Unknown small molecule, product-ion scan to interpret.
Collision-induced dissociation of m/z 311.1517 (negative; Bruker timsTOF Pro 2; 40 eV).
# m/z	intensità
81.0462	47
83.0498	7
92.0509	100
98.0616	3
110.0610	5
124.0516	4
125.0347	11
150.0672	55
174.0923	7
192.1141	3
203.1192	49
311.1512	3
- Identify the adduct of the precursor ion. [M-H]-
- Which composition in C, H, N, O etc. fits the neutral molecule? C17H20N4O2
- 2D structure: Cn1cc(C(=O)N2CCCC(C(=O)Nc3ccccc3)C2)cn1
